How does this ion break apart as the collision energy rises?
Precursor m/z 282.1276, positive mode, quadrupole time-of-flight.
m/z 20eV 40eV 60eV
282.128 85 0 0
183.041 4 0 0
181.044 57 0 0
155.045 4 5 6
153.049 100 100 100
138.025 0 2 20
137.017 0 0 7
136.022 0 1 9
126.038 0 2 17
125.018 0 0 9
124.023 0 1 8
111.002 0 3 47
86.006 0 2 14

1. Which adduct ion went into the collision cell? [M+H]+
2. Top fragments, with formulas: 181.044 C8H9N2OS+; 153.049 C7H9N2S+; 138.025 C6H6N2S+; 126.038 C6H8NS+; 111.002 C4H3N2S+; 86.006 C3H4NS+
3. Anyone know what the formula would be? C13H19N3O2S
4. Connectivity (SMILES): O=C(NC1CCOCC1)C1CCCN1c1nccs1
5. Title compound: N-(oxan-4-yl)-1-(1,3-thiazol-2-yl)pyrrolidine-2-carboxamide
